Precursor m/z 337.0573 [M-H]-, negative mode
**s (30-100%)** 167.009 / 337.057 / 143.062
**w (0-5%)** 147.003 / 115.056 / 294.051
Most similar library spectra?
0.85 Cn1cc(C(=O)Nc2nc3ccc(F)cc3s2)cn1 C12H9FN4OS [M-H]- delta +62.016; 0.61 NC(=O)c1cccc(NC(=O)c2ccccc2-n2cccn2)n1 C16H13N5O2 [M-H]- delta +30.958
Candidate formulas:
C17H11FN4OS (+2.4 ppm), C9H15F4N2O5P (-2.6 ppm), C17H6N8O (-5.6 ppm); 109 CHNOPSFCl formulas within 10 ppm
Elemental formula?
C17H11FN4OS
Fragment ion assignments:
167.009 C7H4FN2S-; 147.003 C7H3N2S-; 143.062 C9H7N2-
Identify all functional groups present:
amide; benzene ring; pyrazole; thiazole; aryl fluoride
Molecular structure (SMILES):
O=C(Nc1nc2ccc(F)cc2s1)c1c[nH]nc1-c1ccccc1
Which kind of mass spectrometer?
Bruker timsTOF Pro 2
Collision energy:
stepped 20/40/60 eV
Collision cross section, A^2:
178.8
